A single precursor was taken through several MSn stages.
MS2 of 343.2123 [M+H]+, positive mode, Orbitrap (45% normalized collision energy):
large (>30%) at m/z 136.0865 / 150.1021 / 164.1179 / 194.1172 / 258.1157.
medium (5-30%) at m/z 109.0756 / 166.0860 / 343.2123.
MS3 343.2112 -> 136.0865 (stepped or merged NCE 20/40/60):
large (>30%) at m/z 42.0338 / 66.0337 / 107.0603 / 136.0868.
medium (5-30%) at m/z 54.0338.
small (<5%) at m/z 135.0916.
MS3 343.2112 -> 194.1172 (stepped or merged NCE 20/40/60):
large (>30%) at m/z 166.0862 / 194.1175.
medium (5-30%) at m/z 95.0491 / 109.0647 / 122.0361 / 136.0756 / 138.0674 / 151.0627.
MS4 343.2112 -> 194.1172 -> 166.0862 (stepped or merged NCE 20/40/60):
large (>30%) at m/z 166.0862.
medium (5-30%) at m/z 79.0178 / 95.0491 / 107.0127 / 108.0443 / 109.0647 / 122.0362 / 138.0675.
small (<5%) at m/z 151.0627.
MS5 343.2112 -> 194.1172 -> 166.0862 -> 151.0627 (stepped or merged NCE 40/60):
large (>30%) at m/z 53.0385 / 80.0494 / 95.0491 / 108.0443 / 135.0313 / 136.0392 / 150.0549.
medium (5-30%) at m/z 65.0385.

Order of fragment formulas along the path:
C19H27N4O2+ -(C12H17NO2)-> C7H10N3+
C19H27N4O2+ -(C8H11N3)-> C11H16NO2+ -(C2H4)-> C9H12NO2+ -(CH3)-> C8H9NO2+
- Provide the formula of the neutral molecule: C19H26N4O2
- Proposed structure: COc1cc(OC)cc(N2CCCN(c3cc(C)nc(C)n3)CC2)c1
